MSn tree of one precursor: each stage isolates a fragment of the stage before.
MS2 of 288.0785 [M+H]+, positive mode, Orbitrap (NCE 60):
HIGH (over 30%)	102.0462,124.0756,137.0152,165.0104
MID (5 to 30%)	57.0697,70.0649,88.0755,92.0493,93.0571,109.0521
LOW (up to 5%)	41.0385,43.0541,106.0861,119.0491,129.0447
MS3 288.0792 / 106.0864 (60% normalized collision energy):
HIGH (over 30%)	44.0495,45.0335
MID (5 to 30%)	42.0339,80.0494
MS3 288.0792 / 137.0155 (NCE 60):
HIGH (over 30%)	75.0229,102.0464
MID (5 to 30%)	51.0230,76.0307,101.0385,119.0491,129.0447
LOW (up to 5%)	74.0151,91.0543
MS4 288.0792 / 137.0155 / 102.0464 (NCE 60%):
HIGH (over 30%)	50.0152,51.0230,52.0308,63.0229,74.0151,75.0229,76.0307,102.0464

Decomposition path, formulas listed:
C16H15ClNO2+, minus C8H9NO2 gives C8H6Cl+, minus Cl gives C8H6+
MolecularFormula: C16H14ClNO2. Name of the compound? 2-Propenamide, 3-(4-chlorophenyl)-N-(3-methoxyphenyl)-. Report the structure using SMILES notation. COc1cccc(NC(=O)C=Cc2ccc(Cl)cc2)c1.
